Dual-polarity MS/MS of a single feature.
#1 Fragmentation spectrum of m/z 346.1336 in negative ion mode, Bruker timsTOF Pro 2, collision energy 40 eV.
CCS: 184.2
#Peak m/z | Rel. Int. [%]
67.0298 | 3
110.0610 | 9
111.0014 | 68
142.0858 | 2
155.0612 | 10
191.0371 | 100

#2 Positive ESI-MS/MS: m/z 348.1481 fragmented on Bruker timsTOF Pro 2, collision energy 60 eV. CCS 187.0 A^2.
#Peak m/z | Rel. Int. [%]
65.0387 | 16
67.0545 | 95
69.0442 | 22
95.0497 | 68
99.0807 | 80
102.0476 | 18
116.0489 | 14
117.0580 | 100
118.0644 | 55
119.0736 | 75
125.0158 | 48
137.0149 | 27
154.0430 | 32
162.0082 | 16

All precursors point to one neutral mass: 347.1409 from 346.1336 as [M-H]-, 347.1408 from 348.1481 as [M+H]+.
{"formula": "C18H22ClN3O2", "fragments": "from the [M-H]- precursor, 191.0371 C10H8ClN2-; 155.0612 C10H7N2-; 111.0014 C6H4Cl-; 110.0610 C6H8NO-; 67.0298 C3H3N2-", "smiles": "N(CC(c1ccc(Cl)cc1)n1ccnc1)C(=O)C1(OC)CCCC1"}
